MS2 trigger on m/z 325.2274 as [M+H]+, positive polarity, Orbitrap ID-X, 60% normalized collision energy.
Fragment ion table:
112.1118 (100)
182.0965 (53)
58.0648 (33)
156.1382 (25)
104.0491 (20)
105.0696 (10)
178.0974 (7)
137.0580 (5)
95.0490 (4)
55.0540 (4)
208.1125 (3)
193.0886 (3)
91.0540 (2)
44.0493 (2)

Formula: C21H28N2O. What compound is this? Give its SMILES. OC(CN1CCCCCC1)CN(c1ccccc1)c1ccccc1.
